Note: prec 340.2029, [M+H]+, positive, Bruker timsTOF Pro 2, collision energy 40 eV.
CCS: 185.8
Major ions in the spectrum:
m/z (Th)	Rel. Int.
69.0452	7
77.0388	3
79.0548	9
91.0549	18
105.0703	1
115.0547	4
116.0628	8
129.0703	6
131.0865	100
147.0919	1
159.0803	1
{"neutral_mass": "339.1947", "precursor_ion": "C20H26N3O2+", "fragments": "131.0865 C10H11+, 129.0703 C10H9+, 116.0628 C9H8+, 115.0547 C9H7+, 91.0549 C7H7+, 79.0548 C6H7+, 77.0388 C6H5+, 69.0452 C3H5N2+", "diagnostic_ions": "77.0388 = phenyl", "formula": "C20H25N3O2", "rdbe": "10", "groups": "amide, alcohol, benzene ring, pyrazole", "smiles": "Cc1cccc(C2(C(=O)NC3CC(Cn4cccn4)CC3O)CC2)c1"}
